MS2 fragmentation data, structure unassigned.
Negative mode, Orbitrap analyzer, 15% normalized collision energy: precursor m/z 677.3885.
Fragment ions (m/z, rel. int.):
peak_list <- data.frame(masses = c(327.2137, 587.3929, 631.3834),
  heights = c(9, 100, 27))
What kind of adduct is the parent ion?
[M+HCOO]-
Assigned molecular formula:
C36H56O9
Ontology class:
Terpene glycosides
Structure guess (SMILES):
C1(C)(C)CCC2(C(=O)O)CCC3(C(=O)O)C(=CCC4C5(C)CCC(OC6OC(C)C(O)C(O)C6O)C(C)(C)C5CCC43C)C2C1
Which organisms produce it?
Isertia haenkeana
